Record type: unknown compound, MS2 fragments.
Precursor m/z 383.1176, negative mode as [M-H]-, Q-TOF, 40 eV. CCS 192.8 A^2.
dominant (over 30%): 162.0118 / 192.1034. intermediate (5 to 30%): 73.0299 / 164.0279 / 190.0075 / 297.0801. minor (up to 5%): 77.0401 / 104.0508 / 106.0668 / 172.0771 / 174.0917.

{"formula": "C21H21ClN2O3", "smiles": "CC(CN(Cc1ccccc1)C(=O)Cc1c[nH]c2cc(Cl)ccc12)C(=O)O"}
